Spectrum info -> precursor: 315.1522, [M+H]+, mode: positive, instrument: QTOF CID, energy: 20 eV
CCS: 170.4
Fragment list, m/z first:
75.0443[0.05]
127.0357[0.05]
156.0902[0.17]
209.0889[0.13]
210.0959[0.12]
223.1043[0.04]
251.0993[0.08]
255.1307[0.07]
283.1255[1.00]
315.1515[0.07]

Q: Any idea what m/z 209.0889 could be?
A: C11H11F2N2+
Q: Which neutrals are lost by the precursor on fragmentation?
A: CH4O (methanol) to 283.1255
Q: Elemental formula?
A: C15H20F2N2O3
Q: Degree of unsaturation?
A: 6
Q: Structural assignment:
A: O(C)C(OC)C(=O)N1CCN(Cc2c(F)cccc2F)CC1
Q: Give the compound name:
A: 1-{4-[(2,6-difluorophenyl)methyl]piperazin-1-yl}-2,2-dimethoxyethan-1-one
